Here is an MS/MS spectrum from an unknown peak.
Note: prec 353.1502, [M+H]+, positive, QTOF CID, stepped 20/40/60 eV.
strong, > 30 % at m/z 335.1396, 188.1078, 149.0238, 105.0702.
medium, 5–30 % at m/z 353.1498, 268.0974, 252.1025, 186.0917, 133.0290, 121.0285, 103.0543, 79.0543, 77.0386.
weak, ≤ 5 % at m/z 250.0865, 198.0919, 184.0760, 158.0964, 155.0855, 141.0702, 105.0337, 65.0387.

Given [M+H]+, one obtains M = 353.1502 - 1.0073 = 352.1429 Da.
Of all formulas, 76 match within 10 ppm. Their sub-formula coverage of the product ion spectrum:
C13H20N8O2S -0.2 ppm, 100%
C20H20N2O4 +1.8 ppm, 100%
C15H21ClN6O2 +4.2 ppm, 100%
Candidate C20H20N2O4 preferred (+1.8 ppm, RDBE 12); candidates such as C13H20N8O2S achieve the same coverage only with more heteroatom kinds.
What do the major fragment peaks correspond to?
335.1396 C20H19N2O3+, loss of water (H2O)
268.0974 C16H14NO3+, loss of C4H7NO
188.1078 C12H14NO+, loss of C8H7NO3
149.0238 C8H5O3+, loss of C12H16N2O
133.0290 C8H5O2+, loss of C12H16N2O2
105.0702 C8H9+, loss of C12H12N2O4
79.0543 C6H7+, loss of C14H14N2O4
Bond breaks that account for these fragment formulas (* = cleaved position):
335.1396 *C(=O)c1cccc(C(=O)NCc2cccc(CN3CCCC3=O)c2)c1
268.0974 *Cc1cccc(CNC(=O)c2cccc(C(=O)O)c2)c1
188.1078 *Cc1cccc(CN2CCCC2=O)c1
149.0238 *C(=O)c1cccc(C(=O)O)c1
Structure: O=C(O)c1cccc(C(=O)NCc2cccc(CN3CCCC3=O)c2)c1 (C20H20N2O4).
